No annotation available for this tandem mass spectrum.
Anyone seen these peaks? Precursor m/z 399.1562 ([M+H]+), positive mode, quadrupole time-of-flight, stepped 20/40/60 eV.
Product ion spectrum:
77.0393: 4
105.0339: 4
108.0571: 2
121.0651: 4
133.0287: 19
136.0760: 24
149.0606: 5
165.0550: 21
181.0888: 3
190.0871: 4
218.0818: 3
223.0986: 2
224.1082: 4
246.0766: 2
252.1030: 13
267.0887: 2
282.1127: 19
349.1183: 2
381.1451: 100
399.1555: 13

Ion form [M+H]+; neutral M computed as 399.1562 - 1.0073 = 398.1489.
Mass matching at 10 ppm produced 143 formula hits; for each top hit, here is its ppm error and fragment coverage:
C14H22N8O4S +1.1 ppm, 98%
C14H20ClFN10O -1.2 ppm, 99%
C21H22N2O6 +2.9 ppm, 99%
Tie-break: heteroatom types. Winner C21H22N2O6 (+2.9 ppm, RDBE 12); runner-up C14H20ClFN10O needs more element kinds.
Proposed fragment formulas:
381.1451 C21H21N2O5+, loss of water (H2O)
190.0871 C11H12NO2+, loss of C10H11NO4
165.0550 C9H9O3+, loss of C12H14N2O3
149.0606 C9H9O2+, loss of C12H14N2O4
136.0760 C8H10NO+, loss of C13H13NO5
133.0287 C8H5O2+, loss of C13H18N2O4
105.0339 C7H5O+, loss of C14H18N2O5; benzoyl
Substructures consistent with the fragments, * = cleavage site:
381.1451 *C(=O)c1cc(CNC(=O)C2CC(=O)N(c3ccc(OC)cc3)C2)ccc1OC
190.0871 *C1CC(=O)N(c2ccc(OC)cc2)C1
165.0550 *Cc1ccc(OC)c(C(=O)O)c1
149.0606 *Cc1ccc(OC)c(C(*)=O)c1
Everything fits COc1ccc(N2CC(C(=O)NCc3ccc(OC)c(C(=O)O)c3)CC2=O)cc1, a C21H22N2O6 molecule.
